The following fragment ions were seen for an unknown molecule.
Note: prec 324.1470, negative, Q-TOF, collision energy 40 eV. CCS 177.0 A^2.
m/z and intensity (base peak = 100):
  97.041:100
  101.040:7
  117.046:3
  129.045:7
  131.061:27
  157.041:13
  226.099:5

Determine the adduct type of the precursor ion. [M-H]-. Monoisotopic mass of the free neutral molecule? 325.1539. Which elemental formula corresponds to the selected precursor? C17H18N5O2-. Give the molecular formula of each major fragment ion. 226.099 C13H12N3O-; 157.041 C9H5N2O-; 131.061 C8H7N2-; 129.045 C8H5N2-; 97.041 C4H5N2O-. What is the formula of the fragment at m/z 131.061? C8H7N2-. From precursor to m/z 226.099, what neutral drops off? C4H6N2O. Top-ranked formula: C17H19N5O2. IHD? 11. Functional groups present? amide; benzene ring; pyrrolidine; pyrazole. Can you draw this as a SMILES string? N1(C(=O)Cc2n[nH]c3ccccc23)CCCC1c1noc(CC)n1.
